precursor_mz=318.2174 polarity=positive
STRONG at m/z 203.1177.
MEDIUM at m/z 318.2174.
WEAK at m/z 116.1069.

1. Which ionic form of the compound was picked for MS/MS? [M+H]+
2. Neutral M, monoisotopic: 317.2103
3. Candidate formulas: C18H27N3O2 (-0.6 ppm), C13H28ClN7 (+2.1 ppm), C13H27F4N3O (+3.5 ppm), C11H24FN9O (+4.2 ppm); 7 CHNOPSFCl formulas within 5 ppm
4. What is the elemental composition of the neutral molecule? C18H27N3O2
5. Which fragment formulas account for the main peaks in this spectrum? 203.1177 C12H15N2O+; 116.1069 C6H14NO+
6. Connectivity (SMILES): CC1COCCN(C(=O)Nc2ccccc2N2CCCCC2)C1
7. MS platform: Orbitrap ID-X
8. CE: NCE 20%
